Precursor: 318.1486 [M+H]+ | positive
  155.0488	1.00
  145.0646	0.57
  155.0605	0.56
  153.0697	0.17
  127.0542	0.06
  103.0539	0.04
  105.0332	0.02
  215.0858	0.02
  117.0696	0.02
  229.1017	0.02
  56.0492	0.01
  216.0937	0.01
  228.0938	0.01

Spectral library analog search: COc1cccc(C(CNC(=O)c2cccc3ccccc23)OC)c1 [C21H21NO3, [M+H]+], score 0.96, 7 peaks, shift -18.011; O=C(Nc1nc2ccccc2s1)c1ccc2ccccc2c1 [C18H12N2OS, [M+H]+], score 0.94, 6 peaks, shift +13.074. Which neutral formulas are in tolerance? C21H19NO2 (-0.8 ppm), C13H21ClFN5O (-1.7 ppm), C16H20ClN5 (+1.9 ppm), C8H24ClN7O2S (+3.9 ppm), C10H21F2N3O6 (+4.7 ppm); 21 CHNOPSFCl formulas within 5 ppm. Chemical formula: C21H19NO2. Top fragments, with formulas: 155.0488 C11H7O+; 145.0646 C10H9O+; 127.0542 C10H7+; 103.0539 C8H7+. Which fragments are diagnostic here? 105.0332 = benzoyl. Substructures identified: amide, benzene ring, morpholine. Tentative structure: O=C(c1ccc2ccccc2c1)N1CCOC(c2ccccc2)C1. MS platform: Orbitrap ID-X. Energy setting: NCE 60%.
